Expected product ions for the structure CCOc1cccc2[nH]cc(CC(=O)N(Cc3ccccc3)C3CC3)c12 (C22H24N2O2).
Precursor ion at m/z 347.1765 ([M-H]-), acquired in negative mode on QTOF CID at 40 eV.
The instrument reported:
# m/z	rel. int.	Annotation
120.047	7
132.046	100	C8H6NO-
144.045	36	C9H6NO-
171.024	10
171.030	13
210.057	7	C13H8NO2-
227.084	40	C13H11N2O2-
Collision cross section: 183.9
